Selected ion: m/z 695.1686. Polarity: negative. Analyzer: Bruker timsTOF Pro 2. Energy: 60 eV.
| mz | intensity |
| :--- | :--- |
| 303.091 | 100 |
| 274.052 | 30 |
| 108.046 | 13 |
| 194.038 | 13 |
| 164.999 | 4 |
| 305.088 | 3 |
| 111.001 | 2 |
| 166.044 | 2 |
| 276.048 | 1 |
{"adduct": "[2M-H]-", "formula": "C17H17ClN2O4", "fragments": "303.091 C16H16ClN2O2-; 194.038 C10H9ClNO-; 108.046 C6H6NO-", "smiles": "CCC(NC(=O)c1ccc(=O)n(C)c1)(C(=O)O)c1ccc(Cl)cc1"}
